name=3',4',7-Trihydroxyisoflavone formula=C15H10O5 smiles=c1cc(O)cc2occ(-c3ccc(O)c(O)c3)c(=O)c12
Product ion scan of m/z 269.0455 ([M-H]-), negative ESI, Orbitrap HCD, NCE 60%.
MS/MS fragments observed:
INTENSE, >30% at m/z 211.0391, 213.0547.
MODERATE, 5-30% at m/z 91.0183 [C6H3O-], 133.0288 [C8H5O2-], 135.0080, 153.0185, 167.0493, 169.0651, 185.0599, 195.0442, 196.0521, 197.0598, 198.0313, 223.0391 [C14H7O3-], 224.0469 [C14H8O3-], 226.0262, 239.0341, 241.0497 [C14H9O4-], 269.0445 [C15H9O5-].
